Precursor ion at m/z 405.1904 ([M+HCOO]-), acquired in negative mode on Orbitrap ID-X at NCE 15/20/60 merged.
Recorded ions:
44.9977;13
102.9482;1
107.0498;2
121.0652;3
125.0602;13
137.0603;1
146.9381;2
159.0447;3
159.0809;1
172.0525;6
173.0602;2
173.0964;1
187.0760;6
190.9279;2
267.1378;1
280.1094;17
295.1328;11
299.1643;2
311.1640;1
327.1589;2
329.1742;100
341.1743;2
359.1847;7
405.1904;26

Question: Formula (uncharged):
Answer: C21H28O5
Question: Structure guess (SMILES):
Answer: CC12C=CC(=O)C=C1CCC1C2C(O)CC2(C)C1CCC2(O)C(=O)CO
Question: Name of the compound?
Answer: prednisolone
